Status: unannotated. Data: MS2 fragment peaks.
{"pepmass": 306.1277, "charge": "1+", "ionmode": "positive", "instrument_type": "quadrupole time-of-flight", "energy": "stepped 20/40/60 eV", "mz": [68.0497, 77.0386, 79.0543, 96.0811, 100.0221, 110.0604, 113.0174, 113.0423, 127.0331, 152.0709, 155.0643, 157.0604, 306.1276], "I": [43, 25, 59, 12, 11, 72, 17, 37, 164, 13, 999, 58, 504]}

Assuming [M+H]+, what neutral mass results? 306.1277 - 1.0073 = 305.1204 Da.
Of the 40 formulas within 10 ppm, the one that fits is C15H19N3O2S (+2.1 ppm, RDBE 8).
Key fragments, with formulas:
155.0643 C7H11N2S+, loss of C8H9NO2
127.0331 C5H7N2S+, loss of C10H13NO2
110.0604 C6H8NO+, loss of C9H12N2OS
68.0497 C4H6N+, loss of C11H14N2O2S
Parts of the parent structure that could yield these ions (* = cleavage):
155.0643 *Nc1nc2c(s1)CCCC2
110.0604 *Cc1c(C)noc1C
Formula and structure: C15H19N3O2S; Cc1noc(C)c1CCC(=O)Nc1nc2c(s1)CCCC2
